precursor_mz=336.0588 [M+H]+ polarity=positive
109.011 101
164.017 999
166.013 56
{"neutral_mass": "335.0511", "formula": "C13H13N5O2S2", "fragments": "164.017 C8H6NOS+", "rdbe": "10", "smiles": "Cc1nnc(SCc2ncc(-c3cccs3)o2)n1CC(N)=O", "instrument": "Bruker timsTOF Pro 2", "collision_energy": "20 eV", "ccs": "177.7"}
